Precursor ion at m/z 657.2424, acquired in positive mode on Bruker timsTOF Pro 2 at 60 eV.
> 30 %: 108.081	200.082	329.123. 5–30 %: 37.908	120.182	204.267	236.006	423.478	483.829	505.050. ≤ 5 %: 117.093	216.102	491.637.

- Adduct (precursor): [2M+H]+
- What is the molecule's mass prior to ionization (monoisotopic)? 328.1172
- Assigned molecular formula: C16H16N4O4
- Top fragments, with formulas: 200.082 C11H10N3O+, 108.081 C7H10N+
- Enter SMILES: O=C(Nc1ccc(-c2noc(=O)[nH]2)cc1)C1CC(=O)N(C2CC2)C1
- Proposed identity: 1-cyclopropyl-5-oxo-N-[4-(5-oxo-4,5-dihydro-1,2,4-oxadiazol-3-yl)phenyl]pyrrolidine-3-carboxamide
